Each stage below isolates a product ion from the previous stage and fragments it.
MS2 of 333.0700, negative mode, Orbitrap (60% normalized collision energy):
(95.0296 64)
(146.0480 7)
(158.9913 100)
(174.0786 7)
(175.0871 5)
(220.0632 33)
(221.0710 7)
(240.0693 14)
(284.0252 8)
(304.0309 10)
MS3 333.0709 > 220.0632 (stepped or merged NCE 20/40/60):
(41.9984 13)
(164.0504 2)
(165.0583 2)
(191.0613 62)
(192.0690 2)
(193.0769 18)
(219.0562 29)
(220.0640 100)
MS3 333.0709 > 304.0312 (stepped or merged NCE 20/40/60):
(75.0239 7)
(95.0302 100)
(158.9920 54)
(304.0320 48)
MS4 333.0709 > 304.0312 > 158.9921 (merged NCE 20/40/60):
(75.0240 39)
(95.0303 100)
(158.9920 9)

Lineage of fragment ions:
C16H14FN2O3S- -(C2H5)-> C14H9FN2O3S- -(C8H5N2O)-> C6H4FO2S-
Adduct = [M-H]-
Formula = C16H15FN2O3S
Smiles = CCN1C(=O)Cc2cc(NS(=O)(=O)c3ccccc3F)ccc21
